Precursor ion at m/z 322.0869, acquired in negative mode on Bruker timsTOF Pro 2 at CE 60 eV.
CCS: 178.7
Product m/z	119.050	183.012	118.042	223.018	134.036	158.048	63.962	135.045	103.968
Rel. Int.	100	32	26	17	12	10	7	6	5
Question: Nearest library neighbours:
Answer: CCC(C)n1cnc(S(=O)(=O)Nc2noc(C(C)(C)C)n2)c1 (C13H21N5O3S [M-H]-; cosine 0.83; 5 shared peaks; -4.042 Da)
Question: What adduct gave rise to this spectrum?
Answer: [M-H]-
Question: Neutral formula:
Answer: C14H17N3O4S
Question: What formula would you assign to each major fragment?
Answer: 183.012 C8H7O3S-; 119.050 C8H7O-; 63.962 O2S-
Question: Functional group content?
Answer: sulfonamide, benzene ring
Question: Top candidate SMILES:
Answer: CC(C)(C)c1nc(NS(=O)(=O)c2ccc3c(c2)CCO3)no1
